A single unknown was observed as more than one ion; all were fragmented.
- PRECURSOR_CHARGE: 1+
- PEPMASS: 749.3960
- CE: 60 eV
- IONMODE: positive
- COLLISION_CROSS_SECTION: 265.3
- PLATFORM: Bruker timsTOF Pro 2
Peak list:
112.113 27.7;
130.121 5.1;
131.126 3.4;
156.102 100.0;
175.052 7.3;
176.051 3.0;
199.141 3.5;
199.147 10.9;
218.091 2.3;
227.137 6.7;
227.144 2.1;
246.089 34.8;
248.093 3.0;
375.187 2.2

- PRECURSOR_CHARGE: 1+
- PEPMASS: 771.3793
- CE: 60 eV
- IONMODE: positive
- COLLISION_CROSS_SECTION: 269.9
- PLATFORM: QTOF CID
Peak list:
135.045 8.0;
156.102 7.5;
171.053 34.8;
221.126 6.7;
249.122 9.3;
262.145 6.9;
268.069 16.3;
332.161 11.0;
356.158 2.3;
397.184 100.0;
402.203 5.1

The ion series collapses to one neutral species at 374.1944 from 749.3960 as [2M+H]+; 374.1950 from 771.3793 as [2M+Na]+.
{"formula": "C19H26N4O4", "fragments": "from the [2M+H]+ precursor, 246.089 C12H12N3O3+, 175.052 C9H7N2O2+, 156.102 C8H14NO2+, 112.113 C7H14N+", "smiles": "COc1ccccc1-c1noc(C(C)NC(=O)N2CCC(C(C)O)CC2)n1"}
